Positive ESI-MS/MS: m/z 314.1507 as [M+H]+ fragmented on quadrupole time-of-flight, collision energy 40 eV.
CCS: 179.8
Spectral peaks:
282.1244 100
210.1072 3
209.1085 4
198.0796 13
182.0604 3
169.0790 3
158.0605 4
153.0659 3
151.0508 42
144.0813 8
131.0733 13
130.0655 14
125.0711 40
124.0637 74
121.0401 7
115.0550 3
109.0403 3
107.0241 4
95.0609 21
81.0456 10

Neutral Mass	313.1426
Precursor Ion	C17H20N3O3+
Fragments	282.1244 C16H16N3O2+; 151.0508 C7H7N2O2+; 131.0733 C9H9N+; 130.0655 C9H8N+; 125.0711 C6H9N2O+; 124.0637 C6H8N2O+; 95.0609 C5H7N2+; 81.0456 C4H5N2+
Neutral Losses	CH4O (methanol) to 282.1244
Formula	C17H19N3O3
Rdbe	10
Groups	amide; methoxy; benzene ring; imidazole
Smiles	COC1c2ccccc2CC1NC(=O)c1cnc2n1CCOC2
